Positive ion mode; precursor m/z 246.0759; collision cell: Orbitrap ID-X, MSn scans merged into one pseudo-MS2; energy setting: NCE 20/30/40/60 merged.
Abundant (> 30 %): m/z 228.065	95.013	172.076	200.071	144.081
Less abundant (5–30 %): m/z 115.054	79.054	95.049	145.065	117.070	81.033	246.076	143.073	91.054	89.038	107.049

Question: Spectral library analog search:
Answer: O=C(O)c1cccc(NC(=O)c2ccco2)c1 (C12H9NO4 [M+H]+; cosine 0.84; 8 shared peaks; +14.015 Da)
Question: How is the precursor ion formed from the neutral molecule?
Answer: [M+H]+
Question: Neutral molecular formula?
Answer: C13H11NO4
Question: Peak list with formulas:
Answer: 228.065 C13H10NO3+; 200.071 C12H10NO2+; 172.076 C11H10NO+; 144.081 C10H10N+; 143.073 C10H9N+; 95.049 C6H7O+; 95.013 C5H3O2+; 79.054 C6H7+
Question: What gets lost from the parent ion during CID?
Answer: H2O (water) to 228.065; CH2O2 (formic acid (or H2O + CO)) to 200.071
Question: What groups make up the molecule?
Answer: carboxylic acid; amide; benzene ring; furan
Question: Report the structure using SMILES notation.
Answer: c1ccoc1C(=O)Nc1cc(C(=O)O)ccc1C
